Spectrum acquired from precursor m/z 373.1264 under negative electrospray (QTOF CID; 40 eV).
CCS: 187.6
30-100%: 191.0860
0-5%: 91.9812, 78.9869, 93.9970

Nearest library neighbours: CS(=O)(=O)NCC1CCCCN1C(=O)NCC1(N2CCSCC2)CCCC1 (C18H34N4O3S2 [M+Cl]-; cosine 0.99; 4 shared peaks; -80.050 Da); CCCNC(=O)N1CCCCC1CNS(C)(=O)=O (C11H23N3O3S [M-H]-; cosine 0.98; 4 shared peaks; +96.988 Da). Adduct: [M-H]-. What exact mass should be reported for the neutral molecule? 374.1334. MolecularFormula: C16H26N2O4S2. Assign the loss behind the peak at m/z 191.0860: C9H10O2S. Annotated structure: CCc1ccc(CS(=O)(=O)N2CCCCC2CNS(C)(=O)=O)cc1. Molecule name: N-({1-[(4-ethylphenyl)methanesulfonyl]piperidin-2-yl}methyl)methanesulfonamide.
